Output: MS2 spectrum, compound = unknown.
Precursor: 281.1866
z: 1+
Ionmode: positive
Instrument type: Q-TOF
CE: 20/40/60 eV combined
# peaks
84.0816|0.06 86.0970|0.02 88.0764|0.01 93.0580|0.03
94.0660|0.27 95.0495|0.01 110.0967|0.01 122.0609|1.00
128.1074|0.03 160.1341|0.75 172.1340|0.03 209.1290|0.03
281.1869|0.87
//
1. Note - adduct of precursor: [M+H]+
2. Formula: C15H24N2O3
3. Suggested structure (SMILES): C1N(Cc2nc(C)ccc2O)CC(COC)OC1(C)C
